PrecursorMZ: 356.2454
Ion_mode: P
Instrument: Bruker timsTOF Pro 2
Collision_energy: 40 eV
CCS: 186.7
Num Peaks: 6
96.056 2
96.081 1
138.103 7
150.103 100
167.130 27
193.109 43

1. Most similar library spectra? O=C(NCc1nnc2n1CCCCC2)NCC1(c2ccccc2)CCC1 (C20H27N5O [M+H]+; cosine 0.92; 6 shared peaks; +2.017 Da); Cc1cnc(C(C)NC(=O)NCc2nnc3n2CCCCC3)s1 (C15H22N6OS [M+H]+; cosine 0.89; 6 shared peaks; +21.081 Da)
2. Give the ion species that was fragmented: [M+H]+
3. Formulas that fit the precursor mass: C20H29N5O (+2.6 ppm), C14H31F2N5O3 (-3.9 ppm), C19H33NO5 (+6.3 ppm), C14H34ClN5O3 (+8.7 ppm), C13H34N5O4P (+9.2 ppm); 17 CHNOPSFCl formulas within 10 ppm
4. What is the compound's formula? C20H29N5O
5. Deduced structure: C(Cc1ccc(C(C)C)cc1)NC(=O)NCc1nnc2n1CCCCC2
6. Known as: 1-{2-[4-(propan-2-yl)phenyl]ethyl}-3-({5H,6H,7H,8H,9H-[1,2,4]triazolo[4,3-a]azepin-3-yl}methyl)urea
